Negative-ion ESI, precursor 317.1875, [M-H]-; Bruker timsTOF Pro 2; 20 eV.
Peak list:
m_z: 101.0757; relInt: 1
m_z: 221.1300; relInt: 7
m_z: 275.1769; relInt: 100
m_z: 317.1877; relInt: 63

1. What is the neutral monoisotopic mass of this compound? 318.1943
2. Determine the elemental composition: C18H26N2O3
3. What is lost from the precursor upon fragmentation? C2H2O (ketene) to 275.1769
4. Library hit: N-{[2-(cyclopropylmethoxy)-4-methylphenyl]methyl}-2-acetamido-2-methylpropanamide
5. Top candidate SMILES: CC(=O)NC(C)(C)C(=O)NCc1ccc(C)cc1OCC1CC1
